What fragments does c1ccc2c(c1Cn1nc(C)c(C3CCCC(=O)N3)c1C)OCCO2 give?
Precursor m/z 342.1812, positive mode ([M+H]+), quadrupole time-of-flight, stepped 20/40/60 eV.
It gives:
No.	peak_mz	rel. int.
1	342.181	12
2	149.060	100
3	121.065	3
4	105.034	6
5	103.054	4
6	93.070	3
7	91.054	5
8	77.039	10
Ion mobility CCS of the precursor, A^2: 184.9
